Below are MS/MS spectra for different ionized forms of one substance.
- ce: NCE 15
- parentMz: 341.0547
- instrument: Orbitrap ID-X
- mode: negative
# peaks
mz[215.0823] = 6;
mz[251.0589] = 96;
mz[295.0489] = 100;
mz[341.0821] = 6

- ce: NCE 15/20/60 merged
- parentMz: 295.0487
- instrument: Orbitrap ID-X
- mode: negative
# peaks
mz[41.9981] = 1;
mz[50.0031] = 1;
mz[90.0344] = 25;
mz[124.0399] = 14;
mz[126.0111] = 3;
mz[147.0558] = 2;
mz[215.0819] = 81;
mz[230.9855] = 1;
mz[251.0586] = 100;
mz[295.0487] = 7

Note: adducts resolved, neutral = 296.0565 from 341.0547 as [M+HCOO]-, 296.0560 from 295.0487 as [M-H]-.
Q: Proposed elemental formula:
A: C13H13ClN2O4
Q: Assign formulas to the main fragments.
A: from the [M-H]- precursor, 251.0586 C12H12ClN2O2-, 215.0819 C12H11N2O2-, 124.0399 C6H6NO2-, 90.0344 C6H4N-
Q: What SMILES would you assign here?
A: O=C(CNC(=O)C1CC1)Nc1ccc(Cl)c(C(=O)O)c1
